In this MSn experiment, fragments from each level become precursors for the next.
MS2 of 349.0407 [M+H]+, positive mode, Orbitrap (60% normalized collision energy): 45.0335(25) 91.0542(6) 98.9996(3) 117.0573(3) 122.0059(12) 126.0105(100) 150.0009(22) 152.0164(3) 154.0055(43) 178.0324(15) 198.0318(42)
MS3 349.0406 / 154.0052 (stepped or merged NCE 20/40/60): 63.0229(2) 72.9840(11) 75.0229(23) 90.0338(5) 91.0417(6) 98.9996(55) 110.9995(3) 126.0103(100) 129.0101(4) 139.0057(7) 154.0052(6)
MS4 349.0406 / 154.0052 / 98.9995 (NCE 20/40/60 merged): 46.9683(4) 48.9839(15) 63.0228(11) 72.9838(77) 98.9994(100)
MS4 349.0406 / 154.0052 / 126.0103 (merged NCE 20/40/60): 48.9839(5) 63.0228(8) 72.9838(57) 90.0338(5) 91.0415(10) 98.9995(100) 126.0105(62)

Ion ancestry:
C16H14ClN2O3S+, minus C9H9NO2S gives C7H5ClNO+, minus C2HNO gives C5H4Cl+
C16H14ClN2O3S+, minus C9H9NO2S gives C7H5ClNO+, minus CO gives C6H5ClN+
What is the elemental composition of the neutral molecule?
C16H13ClN2O3S
Compound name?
2-(1,3-benzoxazol-2-ylsulfanyl)ethyl 4-chlorophenylcarbamate
Structure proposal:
O=C(Nc1ccc(Cl)cc1)OCCSc1nc2ccccc2o1
